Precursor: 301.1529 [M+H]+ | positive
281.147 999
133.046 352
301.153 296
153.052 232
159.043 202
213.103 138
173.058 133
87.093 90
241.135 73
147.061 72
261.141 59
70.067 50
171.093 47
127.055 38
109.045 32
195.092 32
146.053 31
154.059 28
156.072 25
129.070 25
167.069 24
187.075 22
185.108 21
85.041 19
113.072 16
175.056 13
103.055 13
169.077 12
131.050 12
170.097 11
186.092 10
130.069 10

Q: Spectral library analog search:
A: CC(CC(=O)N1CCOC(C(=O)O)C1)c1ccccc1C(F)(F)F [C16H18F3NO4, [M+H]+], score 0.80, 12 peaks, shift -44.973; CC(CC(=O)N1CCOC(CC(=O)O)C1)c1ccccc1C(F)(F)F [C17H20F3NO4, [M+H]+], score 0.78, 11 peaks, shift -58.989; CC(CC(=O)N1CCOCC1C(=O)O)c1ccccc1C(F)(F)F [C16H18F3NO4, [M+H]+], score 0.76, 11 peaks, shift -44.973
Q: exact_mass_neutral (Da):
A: 300.1449
Q: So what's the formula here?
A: C15H19F3N2O
Q: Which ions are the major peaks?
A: 281.147 C15H19F2N2O+; 213.103 C13H13N2O+; 173.058 C9H8F3+; 159.043 C8H6F3+; 87.093 C4H11N2+
Q: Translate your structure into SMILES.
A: C1(N)CCN(C(=O)CC(C)c2ccccc2C(F)(F)F)C1
Q: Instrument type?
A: Bruker timsTOF Pro 2
Q: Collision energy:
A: 20/40/60 eV combined
Q: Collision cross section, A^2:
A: 161.7
